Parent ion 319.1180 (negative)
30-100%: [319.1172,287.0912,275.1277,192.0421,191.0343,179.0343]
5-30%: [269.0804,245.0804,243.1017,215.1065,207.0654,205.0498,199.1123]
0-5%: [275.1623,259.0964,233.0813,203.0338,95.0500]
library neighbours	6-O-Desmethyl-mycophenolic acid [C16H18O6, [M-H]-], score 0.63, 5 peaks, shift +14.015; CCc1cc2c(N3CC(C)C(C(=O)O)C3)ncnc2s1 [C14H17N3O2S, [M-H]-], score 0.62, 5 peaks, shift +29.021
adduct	[M-H]-
neutral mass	320.1260
formula	C17H20O6
fragments	287.0912 C16H15O5-; 275.1277 C16H19O4-; 192.0421 C10H8O4-; 191.0343 C10H7O4-; 179.0343 C9H7O4-
class	Organoheterocyclic compounds > Isocoumarans > Isobenzofuranones
np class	Polyketides; Cyclic polyketides
groups	carboxylic acid; lactone; phenol; methoxy; benzene ring
name	mycophenolic acid
smiles	COc1c(C)c2c(c(O)c1CC=C(C)CCC(=O)O)C(=O)OC2
instrument	Orbitrap ID-X
collision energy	30% (normalized)
